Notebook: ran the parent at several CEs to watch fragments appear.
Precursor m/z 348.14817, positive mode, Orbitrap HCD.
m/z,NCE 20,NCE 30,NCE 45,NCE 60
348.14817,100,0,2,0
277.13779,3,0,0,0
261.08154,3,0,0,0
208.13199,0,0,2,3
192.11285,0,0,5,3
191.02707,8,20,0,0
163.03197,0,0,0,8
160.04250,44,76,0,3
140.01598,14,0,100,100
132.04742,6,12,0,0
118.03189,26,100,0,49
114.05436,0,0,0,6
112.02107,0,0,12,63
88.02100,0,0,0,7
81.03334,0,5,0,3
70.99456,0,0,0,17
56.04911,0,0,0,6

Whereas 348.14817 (C16H22N5O2S+) is the most intense fragment under gentle conditions, 140.01598 (C6H6NOS+) prevails under harsh ones.
{"adduct": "[M+H]+", "fragments": "140.01598 C6H6NOS+; 112.02107 C5H6NS+", "formula": "C16H21N5O2S", "smiles": "Cc1cc(CNC(=O)c2sc(C)nc2C)nc(N2CCOCC2)n1"}
